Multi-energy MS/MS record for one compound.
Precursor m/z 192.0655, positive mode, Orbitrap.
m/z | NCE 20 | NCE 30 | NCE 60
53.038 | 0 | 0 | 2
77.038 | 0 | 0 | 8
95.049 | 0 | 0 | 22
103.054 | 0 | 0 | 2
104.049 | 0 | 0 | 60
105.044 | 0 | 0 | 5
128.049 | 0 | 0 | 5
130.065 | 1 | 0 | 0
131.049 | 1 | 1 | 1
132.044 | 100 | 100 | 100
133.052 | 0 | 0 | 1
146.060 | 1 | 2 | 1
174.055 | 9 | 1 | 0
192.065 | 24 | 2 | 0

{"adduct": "[M+H]+", "fragments": "132.044 C8H6NO+, 104.049 C7H6N+", "formula": "C10H9NO3", "smiles": "O=C(O)CC1NC(=O)c2ccccc21"}
